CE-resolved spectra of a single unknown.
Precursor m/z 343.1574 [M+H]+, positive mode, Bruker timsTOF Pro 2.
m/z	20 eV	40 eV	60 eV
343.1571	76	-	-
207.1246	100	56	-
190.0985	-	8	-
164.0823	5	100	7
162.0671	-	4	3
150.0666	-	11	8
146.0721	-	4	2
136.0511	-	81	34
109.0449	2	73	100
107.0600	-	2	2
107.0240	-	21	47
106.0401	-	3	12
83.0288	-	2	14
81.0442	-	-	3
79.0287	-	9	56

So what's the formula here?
C18H19FN4O2
Best-matching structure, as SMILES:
O=C(Cc1cccc(F)c1)N1CCCN(C(=O)c2cnccn2)CC1
Identified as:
2-(3-fluorophenyl)-1-[4-(pyrazine-2-carbonyl)-1,4-diazepan-1-yl]ethan-1-one
